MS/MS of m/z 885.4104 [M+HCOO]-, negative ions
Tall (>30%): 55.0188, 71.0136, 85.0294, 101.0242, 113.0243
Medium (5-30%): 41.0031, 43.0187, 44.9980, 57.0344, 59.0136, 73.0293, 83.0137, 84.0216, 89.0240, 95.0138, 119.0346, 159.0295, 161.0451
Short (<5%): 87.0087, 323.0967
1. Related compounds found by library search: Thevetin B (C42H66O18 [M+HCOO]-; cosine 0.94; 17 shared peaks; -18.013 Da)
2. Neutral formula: C42H64O17
3. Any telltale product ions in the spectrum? 113.0243 = hexuronic-acid or hexose ring fragment; 59.0136 = acetate or sugar cross-ring ion
4. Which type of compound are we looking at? Carbohydrates and carbohydrate conjugates
5. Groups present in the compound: lactone, ketone, alcohol, methoxy, glycoside
6. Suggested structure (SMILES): COC1CC(OC2CCC3(C)C(CCC45CCC(C6=CC(=O)OC6)C(C)(CCC43)C5=O)C2)OC(C)C1OC1OC(COC2OC(CO)C(O)C(O)C2O)C(O)C(O)C1O
7. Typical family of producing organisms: Apocynaceae
8. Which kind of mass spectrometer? Orbitrap ID-X, MSn scans merged into one pseudo-MS2
9. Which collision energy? NCE 20/30/40/60 merged
